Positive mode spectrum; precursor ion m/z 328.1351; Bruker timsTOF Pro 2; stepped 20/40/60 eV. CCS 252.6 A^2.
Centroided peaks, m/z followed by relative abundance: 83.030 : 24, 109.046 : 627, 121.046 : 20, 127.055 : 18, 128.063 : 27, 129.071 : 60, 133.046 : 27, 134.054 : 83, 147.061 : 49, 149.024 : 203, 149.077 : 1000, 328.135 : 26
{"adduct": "[M+H]+", "formula": "C19H18FNO3", "smiles": "CN(C(=O)c1cccc2c1OCO2)C(c1ccc(F)cc1)C1CC1", "name": "N-[cyclopropyl(4-fluorophenyl)methyl]-N-methyl-1,3-dioxaindane-4-carboxamide"}
